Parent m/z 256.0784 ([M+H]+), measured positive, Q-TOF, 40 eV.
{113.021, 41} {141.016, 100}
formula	C12H11F2NO3
smiles	O=C(O)CN(C(=O)c1cc(F)ccc1F)C1CC1
